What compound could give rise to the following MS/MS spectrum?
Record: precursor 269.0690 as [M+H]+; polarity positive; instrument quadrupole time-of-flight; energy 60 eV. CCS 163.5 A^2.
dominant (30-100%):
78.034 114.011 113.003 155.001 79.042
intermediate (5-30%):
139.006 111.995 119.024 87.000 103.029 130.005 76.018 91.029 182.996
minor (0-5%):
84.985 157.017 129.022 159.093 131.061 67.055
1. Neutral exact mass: 268.0615
2. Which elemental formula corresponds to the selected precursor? C12H14ClN2O3+
3. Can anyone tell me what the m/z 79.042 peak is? C5H5N+
4. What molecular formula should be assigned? C12H13ClN2O3
5. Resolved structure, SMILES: O=C(NC1CCCC1C(=O)O)c1ccncc1Cl
